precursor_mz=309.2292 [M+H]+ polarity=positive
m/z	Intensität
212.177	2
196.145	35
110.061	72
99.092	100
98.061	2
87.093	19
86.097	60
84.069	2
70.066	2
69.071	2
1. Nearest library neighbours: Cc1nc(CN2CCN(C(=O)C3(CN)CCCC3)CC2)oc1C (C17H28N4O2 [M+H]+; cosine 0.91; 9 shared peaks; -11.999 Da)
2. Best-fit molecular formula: C16H28N4O2
3. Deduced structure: N1(C(=O)C(N)C(C)(C)C)CCN(Cc2nc(C)c(C)o2)CC1
4. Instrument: Bruker timsTOF Pro 2
5. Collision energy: 40 eV
6. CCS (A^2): 171.8
